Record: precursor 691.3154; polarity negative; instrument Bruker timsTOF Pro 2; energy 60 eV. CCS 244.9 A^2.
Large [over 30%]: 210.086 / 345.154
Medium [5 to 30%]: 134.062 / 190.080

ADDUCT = [2M-H]-
NEUTRAL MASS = 346.1617
FORMULA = C15H21F3N4O2
SMILES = Cc1cc(C)c(CNC(=O)N2CCN(CC(F)(F)F)CC2)c(=O)[nH]1
NAME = N-[(4,6-dimethyl-2-oxo-1,2-dihydropyridin-3-yl)methyl]-4-(2,2,2-trifluoroethyl)piperazine-1-carboxamide
